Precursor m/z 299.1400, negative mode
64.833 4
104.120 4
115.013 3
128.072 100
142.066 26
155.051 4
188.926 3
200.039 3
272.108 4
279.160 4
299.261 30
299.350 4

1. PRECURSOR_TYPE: [M-H]-
2. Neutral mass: 300.1474
3. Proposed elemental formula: C17H20N2O3
4. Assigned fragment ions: 155.051 C11H7O-, 142.066 C10H8N-, 128.072 C6H10NO2-
5. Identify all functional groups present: carboxylic acid, amide, benzene ring, indole, piperidine
6. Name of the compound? 1-[2-(6-methyl-1H-indol-3-yl)acetyl]piperidine-3-carboxylic acid
7. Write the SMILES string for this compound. C1(C(=O)O)CCCN(C(=O)Cc2c[nH]c3cc(C)ccc23)C1
8. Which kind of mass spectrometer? Bruker timsTOF Pro 2
9. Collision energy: 40 eV
10. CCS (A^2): 177.6
